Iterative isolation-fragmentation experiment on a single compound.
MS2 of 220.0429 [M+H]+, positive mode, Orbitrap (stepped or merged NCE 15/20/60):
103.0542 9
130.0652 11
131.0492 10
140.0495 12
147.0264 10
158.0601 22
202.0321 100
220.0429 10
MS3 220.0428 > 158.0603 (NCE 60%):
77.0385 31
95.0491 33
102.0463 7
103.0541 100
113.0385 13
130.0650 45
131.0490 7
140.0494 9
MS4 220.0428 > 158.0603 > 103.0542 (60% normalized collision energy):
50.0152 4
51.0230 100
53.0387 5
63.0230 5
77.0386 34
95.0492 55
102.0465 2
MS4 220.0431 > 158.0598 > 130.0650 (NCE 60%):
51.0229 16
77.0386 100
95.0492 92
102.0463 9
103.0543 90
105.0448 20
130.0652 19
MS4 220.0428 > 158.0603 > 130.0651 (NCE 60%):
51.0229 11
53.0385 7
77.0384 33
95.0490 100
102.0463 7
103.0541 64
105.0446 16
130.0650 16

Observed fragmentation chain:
C11H10NO2S+ -(CH2OS)-> C10H8NO+ -(C2HNO)-> C8H7+
C11H10NO2S+ -(CH2OS)-> C10H8NO+ -(CO)-> C9H8N+
C11H10NO2S+ -(CH2OS)-> C10H8NO+ -(CO)-> C9H8N+
Question: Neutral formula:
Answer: C11H9NO2S
Question: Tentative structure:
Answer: O=C(O)c1ncsc1Cc1ccccc1
